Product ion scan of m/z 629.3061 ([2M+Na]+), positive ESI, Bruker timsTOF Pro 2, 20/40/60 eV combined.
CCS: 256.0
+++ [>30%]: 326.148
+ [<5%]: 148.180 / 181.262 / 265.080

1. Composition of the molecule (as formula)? C16H21N3O3
